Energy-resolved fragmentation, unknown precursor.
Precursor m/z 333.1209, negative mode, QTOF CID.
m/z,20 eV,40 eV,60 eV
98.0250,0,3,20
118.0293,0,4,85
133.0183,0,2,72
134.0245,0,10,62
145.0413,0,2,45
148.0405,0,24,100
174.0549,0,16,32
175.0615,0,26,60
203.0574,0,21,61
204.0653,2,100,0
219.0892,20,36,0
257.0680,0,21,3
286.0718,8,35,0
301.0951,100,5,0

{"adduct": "[M-H]-", "formula": "C15H18N4O5", "smiles": "COC(=O)CCC(=O)Nc1nnc(-c2ccc(OC)cc2OC)[nH]1"}
